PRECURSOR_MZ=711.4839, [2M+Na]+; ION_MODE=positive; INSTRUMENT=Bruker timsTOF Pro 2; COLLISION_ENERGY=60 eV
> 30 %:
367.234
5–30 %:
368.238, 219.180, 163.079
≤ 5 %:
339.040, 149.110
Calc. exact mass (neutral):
344.2464
Determine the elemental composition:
C21H32N2O2
Deduced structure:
c1cc(OC)ccc1CC(=O)N1CCCCC1CCN1CCCCC1
Best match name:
2-(4-methoxyphenyl)-1-{2-[2-(piperidin-1-yl)ethyl]piperidin-1-yl}ethan-1-one
